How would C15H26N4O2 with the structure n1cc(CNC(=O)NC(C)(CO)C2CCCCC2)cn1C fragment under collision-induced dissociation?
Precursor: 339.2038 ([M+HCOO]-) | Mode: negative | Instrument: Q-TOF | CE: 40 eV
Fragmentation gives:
136.0500:5 152.1093:12 154.0171:2 154.1250:83 156.1400:100 176.0407:14 182.1203:57
Ion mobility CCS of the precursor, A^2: 184.2
